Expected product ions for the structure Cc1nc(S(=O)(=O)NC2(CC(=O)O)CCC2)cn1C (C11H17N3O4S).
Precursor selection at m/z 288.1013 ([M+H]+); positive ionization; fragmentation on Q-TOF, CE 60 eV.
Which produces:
<mz>71.0494 74.0058 80.0376 83.0603 95.0609 115.0329 159.0234 177.0325</mz>
<intensity>17 8 6 3 100 9 43 2</intensity>
<label>"C4H7O+" "" "C4H4N2+" "C4H7N2+" "C5H7N2+" "C4H7N2S+" "C5H7N2O2S+" ""</label>
CCS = 160.3
